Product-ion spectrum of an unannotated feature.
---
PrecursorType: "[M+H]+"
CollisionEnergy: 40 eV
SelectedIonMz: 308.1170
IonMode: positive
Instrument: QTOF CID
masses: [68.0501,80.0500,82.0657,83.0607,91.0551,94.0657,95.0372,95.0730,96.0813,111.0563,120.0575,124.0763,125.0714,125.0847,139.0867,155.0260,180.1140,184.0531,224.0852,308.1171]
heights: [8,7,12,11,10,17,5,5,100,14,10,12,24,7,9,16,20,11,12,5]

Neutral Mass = 307.1088
Precursor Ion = C15H19ClN3O2+
Fragments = 180.1140 C9H14N3O+, 155.0260 C8H8ClO+, 125.0714 C6H9N2O+, 124.0763 C7H10NO+, 111.0563 C5H7N2O+, 96.0813 C6H10N+, 94.0657 C6H8N+, 82.0657 C5H8N+
Formula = C15H18ClN3O2
Rdbe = 8
Groups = tertiary amine; benzene ring; pyrrolidine; aryl chloride
Smiles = Cc1noc(C2CCN(CCOc3ccccc3Cl)C2)n1
Name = 5-{1-[2-(2-chlorophenoxy)ethyl]pyrrolidin-3-yl}-3-methyl-1,2,4-oxadiazole
